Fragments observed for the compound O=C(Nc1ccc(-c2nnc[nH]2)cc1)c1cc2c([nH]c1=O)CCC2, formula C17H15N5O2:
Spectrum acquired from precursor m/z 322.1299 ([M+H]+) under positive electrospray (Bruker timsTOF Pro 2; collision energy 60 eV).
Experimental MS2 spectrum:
mass=235.0878;height=9 | mass=187.0616;height=3 | mass=162.0559;height=100 | mass=161.0830;height=56 | mass=134.0723;height=59 | mass=134.0609;height=50 | mass=119.0617;height=18 | mass=118.0532;height=7 | mass=116.0504;height=3 | mass=107.0614;height=11 | mass=106.0663;height=26 | mass=106.0301;height=8 | mass=92.0506;height=16 | mass=79.0558;height=33 | mass=78.0351;height=3 | mass=77.0399;height=20
Ion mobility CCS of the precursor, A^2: 184.8
